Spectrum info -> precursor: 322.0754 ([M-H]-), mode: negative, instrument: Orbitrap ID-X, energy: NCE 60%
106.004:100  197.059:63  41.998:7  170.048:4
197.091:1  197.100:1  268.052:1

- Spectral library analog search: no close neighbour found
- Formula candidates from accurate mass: C9H16F3NO8 (-0.4 ppm), C18H14ClN3O (+0.4 ppm), C10H20F3NO3S2 (-3.1 ppm); 32 CHNOPSFCl formulas within 5 ppm
- Which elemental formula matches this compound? C18H14ClN3O
- Identify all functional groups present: nitrile; benzene ring; aryl chloride
- What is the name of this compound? 5-[(2-chlorobenzyl)amino]-2-(3-methylphenyl)-1,3-oxazole-4-carbonitrile
- Assigned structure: c1(C)cccc(-c2nc(C#N)c(NCc3ccccc3Cl)o2)c1
